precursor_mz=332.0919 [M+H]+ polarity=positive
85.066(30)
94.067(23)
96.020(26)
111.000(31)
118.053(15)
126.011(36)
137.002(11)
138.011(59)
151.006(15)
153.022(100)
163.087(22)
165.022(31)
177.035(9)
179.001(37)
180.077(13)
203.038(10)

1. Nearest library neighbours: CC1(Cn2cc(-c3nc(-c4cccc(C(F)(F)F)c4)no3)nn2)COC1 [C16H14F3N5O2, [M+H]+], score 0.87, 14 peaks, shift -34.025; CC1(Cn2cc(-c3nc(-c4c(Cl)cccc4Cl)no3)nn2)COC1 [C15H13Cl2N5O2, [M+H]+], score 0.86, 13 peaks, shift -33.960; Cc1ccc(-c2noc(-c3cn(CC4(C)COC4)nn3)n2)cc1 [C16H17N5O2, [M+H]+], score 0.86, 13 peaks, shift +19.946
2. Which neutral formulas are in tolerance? C15H16F3NO2S (-2.3 ppm), C15H14ClN5O2 (+3.1 ppm), C8H16F3N7S2 (-4.4 ppm), C15H13F4NO3 (+4.4 ppm); 74 CHNOPSFCl formulas within 10 ppm
3. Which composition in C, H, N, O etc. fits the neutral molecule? C15H14ClN5O2
4. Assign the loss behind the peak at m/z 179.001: C7H11N3O
5. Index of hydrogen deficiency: 11
6. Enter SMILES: CC1(Cn2cc(-c3nc(-c4ccccc4Cl)no3)nn2)COC1
7. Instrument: Bruker timsTOF Pro 2
8. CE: 40 eV
9. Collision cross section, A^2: 177.3
